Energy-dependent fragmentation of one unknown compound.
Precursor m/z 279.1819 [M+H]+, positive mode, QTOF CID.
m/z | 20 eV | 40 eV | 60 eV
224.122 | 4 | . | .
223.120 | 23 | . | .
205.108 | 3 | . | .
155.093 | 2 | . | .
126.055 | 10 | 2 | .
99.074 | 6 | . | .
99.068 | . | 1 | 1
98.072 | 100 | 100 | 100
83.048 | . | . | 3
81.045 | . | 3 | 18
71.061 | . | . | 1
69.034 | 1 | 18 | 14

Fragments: 223.120 C10H15N4O2+, 126.055 C6H8NO2+, 98.072 C4H8N3+, 81.045 C4H5N2+, 69.034 C4H5O+
Formula: C14H22N4O2
Smiles: Cc1cc(NC(=O)CNC(=O)C2CC2)n(C(C)(C)C)n1
